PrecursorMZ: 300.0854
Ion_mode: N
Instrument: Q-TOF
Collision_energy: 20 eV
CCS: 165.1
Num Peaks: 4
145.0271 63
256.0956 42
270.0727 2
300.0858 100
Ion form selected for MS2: [M-H]-
Which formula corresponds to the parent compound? C14H14F3NO3
Annotated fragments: 256.0956 C13H13F3NO-; 145.0271 C7H4F3-
SMILES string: CC1(C(=O)O)CCN(C(=O)c2ccccc2C(F)(F)F)C1
